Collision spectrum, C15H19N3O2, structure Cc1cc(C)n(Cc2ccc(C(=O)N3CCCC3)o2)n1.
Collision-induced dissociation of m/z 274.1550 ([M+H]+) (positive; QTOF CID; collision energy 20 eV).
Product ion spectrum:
81.033 <9> C5H5O+ / 150.092 <12> C9H12NO+ / 178.087 <100> C10H12NO2+ / 274.155 <2> C15H20N3O2+
